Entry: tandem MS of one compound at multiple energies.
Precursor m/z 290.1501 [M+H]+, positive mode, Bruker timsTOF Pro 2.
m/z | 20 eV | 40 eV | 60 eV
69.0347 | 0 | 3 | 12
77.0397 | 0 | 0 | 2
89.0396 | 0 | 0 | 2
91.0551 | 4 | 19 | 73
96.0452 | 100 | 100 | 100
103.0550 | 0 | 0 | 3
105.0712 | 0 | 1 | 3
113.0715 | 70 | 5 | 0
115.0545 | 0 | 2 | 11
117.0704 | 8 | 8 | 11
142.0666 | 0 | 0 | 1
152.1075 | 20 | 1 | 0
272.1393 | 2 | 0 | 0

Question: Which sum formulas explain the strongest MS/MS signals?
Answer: 152.1075 C9H14NO+, 117.0704 C9H9+, 115.0545 C9H7+, 113.0715 C5H9N2O+, 96.0452 C5H6NO+, 91.0551 C7H7+
Question: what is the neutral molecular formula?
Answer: C15H19N3O3
Question: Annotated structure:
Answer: Cc1ocnc1CNC(=O)NC(CO)Cc1ccccc1
